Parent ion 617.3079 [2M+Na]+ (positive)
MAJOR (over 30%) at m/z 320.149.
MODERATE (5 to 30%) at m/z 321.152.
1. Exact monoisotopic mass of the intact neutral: 297.1590
2. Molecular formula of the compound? C16H19N5O
3. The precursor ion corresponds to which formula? C32H38N10NaO2+
4. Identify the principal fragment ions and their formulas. 320.149 C16H19N5NaO+
5. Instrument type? Bruker timsTOF Pro 2
6. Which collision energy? 20 eV
7. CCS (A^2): 253.6
